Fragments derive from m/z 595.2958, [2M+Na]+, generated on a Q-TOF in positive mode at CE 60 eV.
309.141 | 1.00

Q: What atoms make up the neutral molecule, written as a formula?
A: C14H18N6O
Q: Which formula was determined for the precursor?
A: C28H36N12NaO2+
Q: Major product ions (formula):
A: 309.141 C14H18N6NaO+
